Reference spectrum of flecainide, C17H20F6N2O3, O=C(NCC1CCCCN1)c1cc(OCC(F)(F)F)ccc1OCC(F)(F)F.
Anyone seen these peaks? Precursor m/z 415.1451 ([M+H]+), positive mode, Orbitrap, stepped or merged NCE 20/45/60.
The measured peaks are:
m/z 44.0492; I=14 <C2H6N+> / 56.0492; I=9 <C3H6N+> / 79.0538; I=22 <C6H7+> / 81.0694; I=59 <C6H9+> / 82.0646; I=13 <C5H8N+> / 84.0803; I=13 <C5H10N+> / 98.0959; I=100 <C6H12N+> / 209.0219; I=14 / 232.0967; I=36 <C13H14NO3+> / 236.0289; I=18 / 237.0168; I=16 / 253.0279; I=10 <C10H6F5O2+> / 301.0294; I=80 <C11H7F6O3+> / 315.1067; I=6 <C15H16F3NO3+> / 398.1186; I=37 <C17H18F6NO3+> / 415.1447; I=70 <C17H21F6N2O3+>.
